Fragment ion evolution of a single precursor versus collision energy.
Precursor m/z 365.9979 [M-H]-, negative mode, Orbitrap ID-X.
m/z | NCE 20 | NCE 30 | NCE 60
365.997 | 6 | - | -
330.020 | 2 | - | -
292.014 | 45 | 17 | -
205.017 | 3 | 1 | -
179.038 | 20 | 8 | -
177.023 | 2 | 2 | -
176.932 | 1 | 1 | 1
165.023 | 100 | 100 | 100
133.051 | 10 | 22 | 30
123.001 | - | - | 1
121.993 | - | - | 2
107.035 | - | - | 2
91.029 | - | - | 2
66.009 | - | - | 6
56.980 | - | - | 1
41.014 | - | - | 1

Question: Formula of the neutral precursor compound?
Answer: C14H11Cl2N5OS
Question: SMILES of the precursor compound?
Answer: Cc1cc(SCC(=O)Nc2c(Cl)cccc2Cl)n2cnnc2n1
